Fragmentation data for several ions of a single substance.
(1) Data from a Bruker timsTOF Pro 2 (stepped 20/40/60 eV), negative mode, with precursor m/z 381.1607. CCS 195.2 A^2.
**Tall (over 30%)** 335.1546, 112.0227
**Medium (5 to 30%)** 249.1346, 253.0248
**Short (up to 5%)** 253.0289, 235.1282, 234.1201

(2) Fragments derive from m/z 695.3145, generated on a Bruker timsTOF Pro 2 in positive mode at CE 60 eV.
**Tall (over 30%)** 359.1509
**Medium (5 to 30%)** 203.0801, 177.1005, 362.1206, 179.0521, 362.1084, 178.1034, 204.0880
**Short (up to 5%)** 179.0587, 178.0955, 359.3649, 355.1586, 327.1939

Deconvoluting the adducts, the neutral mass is 336.1625 from 381.1607 as [M+HCOO]-, 336.1626 from 695.3145 as [2M+Na]+.
What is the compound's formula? C16H24N4O2S
Identify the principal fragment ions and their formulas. from the [M+HCOO]- precursor, 335.1546 C16H23N4O2S-; 112.0227 C5H6NS-
Elucidated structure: CCc1cnc(C(C)NC(=O)NCC2CC(=O)N(C3CC3)C2)s1
Name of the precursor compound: 1-[(1-cyclopropyl-5-oxopyrrolidin-3-yl)methyl]-3-[1-(5-ethyl-1,3-thiazol-2-yl)ethyl]urea
